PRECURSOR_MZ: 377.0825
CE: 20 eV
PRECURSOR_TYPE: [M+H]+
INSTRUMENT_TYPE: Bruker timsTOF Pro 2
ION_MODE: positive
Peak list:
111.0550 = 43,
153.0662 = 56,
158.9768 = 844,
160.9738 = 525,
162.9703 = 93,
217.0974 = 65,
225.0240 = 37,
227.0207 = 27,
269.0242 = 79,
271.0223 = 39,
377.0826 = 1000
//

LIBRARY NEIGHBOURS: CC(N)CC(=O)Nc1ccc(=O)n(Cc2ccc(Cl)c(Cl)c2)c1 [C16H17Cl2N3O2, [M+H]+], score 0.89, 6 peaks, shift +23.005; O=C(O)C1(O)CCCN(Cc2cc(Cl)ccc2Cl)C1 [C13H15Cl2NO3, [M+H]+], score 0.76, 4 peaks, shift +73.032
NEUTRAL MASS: 376.0745
FORMULA: C19H18Cl2N2O2
GROUPS: amide, benzene ring, pyridine, aryl chloride
SMILES: O=C(CC1C=CCC1)Nc1ccc(=O)n(Cc2ccc(Cl)c(Cl)c2)c1
